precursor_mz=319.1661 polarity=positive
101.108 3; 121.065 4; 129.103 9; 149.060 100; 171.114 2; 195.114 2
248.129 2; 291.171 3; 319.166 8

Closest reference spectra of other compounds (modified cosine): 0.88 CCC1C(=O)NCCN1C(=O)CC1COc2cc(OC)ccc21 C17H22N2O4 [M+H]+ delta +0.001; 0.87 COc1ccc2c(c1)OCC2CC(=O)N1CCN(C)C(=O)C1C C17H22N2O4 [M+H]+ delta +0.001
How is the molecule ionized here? [M+H]+
Formulas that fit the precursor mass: C17H22N2O4 (+2.7 ppm), C16H27ClO4 (-3.0 ppm), C15H27FN2S2 (-3.6 ppm); 34 CHNOPSFCl formulas within 10 ppm
Q: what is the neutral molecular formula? C17H22N2O4
Can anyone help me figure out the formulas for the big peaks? 149.060 C9H9O2+, 129.103 C6H13N2O+, 121.065 C8H9O+, 101.108 C5H13N2+
List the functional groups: amide; lactam; methoxy; benzene ring
Inferred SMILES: COc1ccc2c(c1)OCC2CC(=O)N1CCCNC(=O)C1C
Instrument: Bruker timsTOF Pro 2
Which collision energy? 20 eV
CCS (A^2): 169.9
